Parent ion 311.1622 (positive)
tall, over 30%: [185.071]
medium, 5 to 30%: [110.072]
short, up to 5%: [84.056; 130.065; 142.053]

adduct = [M+H]+
candidate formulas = C13H19FN6O2 (-1.4 ppm), C16H18N6O (+2.3 ppm), C8H19F5N6O (+2.8 ppm), C11H24FN4O3P (-6.7 ppm); 33 CHNOPSFCl formulas within 10 ppm
formula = C16H18N6O
groups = amide; benzene ring; pyrazole
smiles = Cc1cn(-c2ccccc2)nc1C(=O)NC(C)c1nncn1C
name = 4-methyl-N-[1-(4-methyl-4H-1,2,4-triazol-3-yl)ethyl]-1-phenyl-1H-pyrazole-3-carboxamide
instrument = Bruker timsTOF Pro 2
collision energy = 40 eV
ccs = 181.7
